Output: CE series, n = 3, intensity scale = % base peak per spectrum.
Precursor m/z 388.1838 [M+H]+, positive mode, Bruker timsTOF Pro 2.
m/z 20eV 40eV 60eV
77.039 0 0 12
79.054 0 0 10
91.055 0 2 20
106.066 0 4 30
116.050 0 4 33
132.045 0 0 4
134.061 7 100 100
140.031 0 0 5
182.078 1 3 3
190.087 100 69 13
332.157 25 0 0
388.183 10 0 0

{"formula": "C21H23F2N3O2", "smiles": "C1CC(NC(=O)c2ccccc2N(C)C(=O)CC)CN1c1c(F)cccc1F"}
